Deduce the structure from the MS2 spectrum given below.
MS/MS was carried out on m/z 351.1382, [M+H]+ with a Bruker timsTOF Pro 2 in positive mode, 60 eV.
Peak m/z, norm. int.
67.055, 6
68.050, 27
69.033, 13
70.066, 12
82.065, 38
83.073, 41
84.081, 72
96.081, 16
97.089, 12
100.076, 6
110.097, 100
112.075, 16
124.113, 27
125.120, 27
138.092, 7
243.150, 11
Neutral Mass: 350.1300
Formula: C17H22N2O4S
Smiles: CC(C)(C(=O)N1CCC(Oc2ccc(C#N)cc2)CC1)S(C)(=O)=O
